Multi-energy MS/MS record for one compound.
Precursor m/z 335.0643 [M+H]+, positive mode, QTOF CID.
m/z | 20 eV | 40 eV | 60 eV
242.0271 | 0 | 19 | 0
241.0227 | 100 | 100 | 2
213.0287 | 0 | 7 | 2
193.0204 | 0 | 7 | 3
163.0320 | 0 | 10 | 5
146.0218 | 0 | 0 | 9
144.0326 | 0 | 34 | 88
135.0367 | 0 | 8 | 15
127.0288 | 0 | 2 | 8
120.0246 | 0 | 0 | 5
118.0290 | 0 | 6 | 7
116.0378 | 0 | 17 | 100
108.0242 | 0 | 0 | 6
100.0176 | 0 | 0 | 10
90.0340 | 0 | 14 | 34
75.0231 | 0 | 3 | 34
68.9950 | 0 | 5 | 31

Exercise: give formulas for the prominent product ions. 241.0227 C10H4F3N2O2+; 75.0231 C6H3+; 68.9950 CF3+. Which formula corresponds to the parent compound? C16H9F3N2O3. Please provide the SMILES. O=C(Oc1ccccc1)c1ccc(-c2noc(C(F)(F)F)n2)cc1.
